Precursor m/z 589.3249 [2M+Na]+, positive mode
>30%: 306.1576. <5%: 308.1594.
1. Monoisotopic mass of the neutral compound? 283.1685
2. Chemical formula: C17H21N3O
3. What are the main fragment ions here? 306.1576 C17H21N3NaO+
4. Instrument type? Bruker timsTOF Pro 2
5. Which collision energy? 20 eV
6. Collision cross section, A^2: 238.9
